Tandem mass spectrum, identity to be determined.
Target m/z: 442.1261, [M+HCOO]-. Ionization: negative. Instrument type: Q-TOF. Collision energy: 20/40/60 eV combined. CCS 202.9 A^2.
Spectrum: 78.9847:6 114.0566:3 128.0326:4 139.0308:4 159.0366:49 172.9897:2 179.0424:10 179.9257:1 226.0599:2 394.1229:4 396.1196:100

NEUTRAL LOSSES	CH2O2 (formic acid from the adduct) to 396.1196
FORMULA	C18H21F2N3O3S
RDBE	9
NAME	1-(2,4-difluorophenyl)-N-[4-(methanesulfonylmethyl)cyclohexyl]-1H-pyrazole-3-carboxamide
SMILES	CS(=O)(=O)CC1CCC(NC(=O)c2ccn(-c3ccc(F)cc3F)n2)CC1
